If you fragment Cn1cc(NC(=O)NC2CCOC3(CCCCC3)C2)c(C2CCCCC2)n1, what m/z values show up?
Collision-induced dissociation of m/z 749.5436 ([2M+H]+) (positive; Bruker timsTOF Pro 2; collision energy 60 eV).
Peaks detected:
peak	m/z	relative abundance	label
1	206.1297	53	C11H16N3O+
2	218.1673	3
3	223.1558	5	C11H19N4O+
4	375.2757	100	C21H35N4O2+
